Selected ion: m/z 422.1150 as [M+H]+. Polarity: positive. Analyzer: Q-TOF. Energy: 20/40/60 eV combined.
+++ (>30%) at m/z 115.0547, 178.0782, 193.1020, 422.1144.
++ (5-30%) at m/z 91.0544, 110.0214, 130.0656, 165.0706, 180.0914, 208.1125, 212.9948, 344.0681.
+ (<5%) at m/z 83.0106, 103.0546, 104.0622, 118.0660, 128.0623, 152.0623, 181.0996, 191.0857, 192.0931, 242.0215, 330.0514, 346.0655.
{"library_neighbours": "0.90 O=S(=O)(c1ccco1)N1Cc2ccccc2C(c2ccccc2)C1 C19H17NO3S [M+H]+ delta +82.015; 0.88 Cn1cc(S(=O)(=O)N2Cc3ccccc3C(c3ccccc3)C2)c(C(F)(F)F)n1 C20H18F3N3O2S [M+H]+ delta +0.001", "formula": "C20H18F3N3O2S", "fragments": "344.0681 C14H13F3N3O2S+; 212.9948 C5H4F3N2O2S+; 208.1125 C15H14N+; 191.0857 C15H11+; 130.0656 C9H8N+; 115.0547 C9H7+; 91.0544 C7H7+", "smiles": "O=S(=O)(c1cnn(CC(F)(F)F)c1)N1Cc2ccccc2C(c2ccccc2)C1"}
